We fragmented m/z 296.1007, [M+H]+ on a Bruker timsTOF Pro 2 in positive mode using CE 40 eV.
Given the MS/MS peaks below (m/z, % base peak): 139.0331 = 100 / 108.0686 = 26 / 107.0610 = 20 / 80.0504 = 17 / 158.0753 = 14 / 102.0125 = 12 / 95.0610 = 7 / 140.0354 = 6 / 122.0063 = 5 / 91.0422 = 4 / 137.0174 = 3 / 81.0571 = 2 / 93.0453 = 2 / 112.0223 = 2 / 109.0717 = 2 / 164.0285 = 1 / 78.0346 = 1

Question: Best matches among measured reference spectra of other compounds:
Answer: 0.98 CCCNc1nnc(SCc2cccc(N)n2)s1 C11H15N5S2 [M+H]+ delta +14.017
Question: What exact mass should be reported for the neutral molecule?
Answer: 295.0925
Question: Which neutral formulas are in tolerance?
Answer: C14H12F3N3O (+0.6 ppm), C12H17N5S2 (+3.0 ppm), C10H19FN3O2PS (+5.0 ppm), C7H9F4N9 (+5.8 ppm), C13H20Cl2FNO (+9.6 ppm); 35 CHNOPSFCl formulas within 10 ppm
Question: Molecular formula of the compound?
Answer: C12H17N5S2
Question: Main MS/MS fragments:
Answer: 158.0753 C6H12N3S+; 139.0331 C6H7N2S+; 108.0686 C6H8N2+; 107.0610 C6H7N2+; 80.0504 C5H6N+
Question: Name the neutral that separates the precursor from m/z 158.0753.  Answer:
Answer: C6H6N2S
Question: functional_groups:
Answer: thioether; pyridine
Question: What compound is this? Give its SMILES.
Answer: CC(C)CNc1nnc(SCc2cccc(N)n2)s1
